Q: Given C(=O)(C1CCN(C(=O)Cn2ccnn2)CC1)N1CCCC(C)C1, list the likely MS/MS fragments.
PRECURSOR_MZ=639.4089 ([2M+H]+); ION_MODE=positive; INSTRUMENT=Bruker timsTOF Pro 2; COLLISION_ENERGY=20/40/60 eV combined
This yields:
Mz=165.103; i=4; ion=C9H13N2O+
Mz=223.181; i=7; ion=C13H23N2O+
Mz=236.119; i=4
Mz=251.177; i=22; ion=C14H23N2O2+
Mz=292.202; i=42
Mz=320.209; i=100; ion=C16H26N5O2+
